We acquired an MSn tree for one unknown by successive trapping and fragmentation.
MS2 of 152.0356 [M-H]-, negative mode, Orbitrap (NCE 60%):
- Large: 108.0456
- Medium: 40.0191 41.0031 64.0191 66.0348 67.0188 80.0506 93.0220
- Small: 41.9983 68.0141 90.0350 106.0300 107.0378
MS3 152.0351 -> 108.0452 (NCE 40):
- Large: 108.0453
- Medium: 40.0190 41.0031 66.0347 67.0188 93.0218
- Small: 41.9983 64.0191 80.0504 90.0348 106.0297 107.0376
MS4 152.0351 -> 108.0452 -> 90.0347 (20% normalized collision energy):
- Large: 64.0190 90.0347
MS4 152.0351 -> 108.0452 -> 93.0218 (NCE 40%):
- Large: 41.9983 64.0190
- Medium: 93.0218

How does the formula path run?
C7H6NO3- -(CO2)-> C6H6NO- -(H2O)-> C6H4N-
C7H6NO3- -(CO2)-> C6H6NO- -(CH3)-> C5H3NO-
Molecular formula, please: C7H7NO3. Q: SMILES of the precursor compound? Cc1cc(C(=O)O)[nH]c(=O)c1.
